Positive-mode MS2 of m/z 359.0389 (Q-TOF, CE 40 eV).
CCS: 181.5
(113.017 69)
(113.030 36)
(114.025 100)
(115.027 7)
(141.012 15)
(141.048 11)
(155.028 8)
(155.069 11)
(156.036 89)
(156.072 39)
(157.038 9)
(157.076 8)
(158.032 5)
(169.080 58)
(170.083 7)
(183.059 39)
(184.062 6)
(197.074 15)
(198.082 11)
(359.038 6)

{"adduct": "[M+H]+", "formula": "C15H16Cl2N2O2S", "fragments": "198.082 C9H14N2OS+; 197.074 C9H13N2OS+; 183.059 C8H11N2OS+; 169.080 C8H13N2S+; 156.072 C7H12N2S+; 141.012 C5H5N2OS+; 114.025 C4H6N2S+; 113.017 C4H5N2S+", "groups": "amide; benzene ring; thiazole; aryl chloride", "smiles": "CC(C)(C)c1ncsc1NC(=O)COc1cc(Cl)ccc1Cl"}
